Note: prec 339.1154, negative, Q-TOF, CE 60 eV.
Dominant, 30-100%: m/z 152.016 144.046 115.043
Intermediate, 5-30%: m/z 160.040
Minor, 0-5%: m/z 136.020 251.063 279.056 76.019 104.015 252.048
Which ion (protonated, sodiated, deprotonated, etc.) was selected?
[M-H]-
What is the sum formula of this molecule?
C19H17FN2O3
Q: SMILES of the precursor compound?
CC(C)Oc1ccc(F)cc1NC(=O)c1cc2ccccc2c(=O)[nH]1
